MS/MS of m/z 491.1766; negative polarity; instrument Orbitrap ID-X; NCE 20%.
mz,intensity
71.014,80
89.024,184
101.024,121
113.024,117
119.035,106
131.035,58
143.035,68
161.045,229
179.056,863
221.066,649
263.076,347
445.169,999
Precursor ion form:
[M+HCOO]-
Neutral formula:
C20H30O11
Structure, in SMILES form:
OCC1OC(OC2C(OCCc3ccccc3)OC(CO)C(O)C2O)C(O)C(O)C1O
Known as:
Phenethyl sophoroside
